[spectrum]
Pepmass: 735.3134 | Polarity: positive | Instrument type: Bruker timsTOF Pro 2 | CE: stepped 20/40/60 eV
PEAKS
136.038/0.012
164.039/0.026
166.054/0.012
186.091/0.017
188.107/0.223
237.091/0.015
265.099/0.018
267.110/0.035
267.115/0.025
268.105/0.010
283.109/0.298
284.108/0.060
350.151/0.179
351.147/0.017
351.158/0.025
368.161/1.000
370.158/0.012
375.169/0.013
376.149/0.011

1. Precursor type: [2M+H]+
2. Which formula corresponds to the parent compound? C20H21N3O4
3. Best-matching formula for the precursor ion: C40H43N6O8+
4. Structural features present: carboxylic acid, amide, lactam, benzene ring, pyridine
5. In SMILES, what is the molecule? Cc1ncc(C(=O)O)cc1C(=O)NCc1ccc(CN2CCCC2=O)cc1
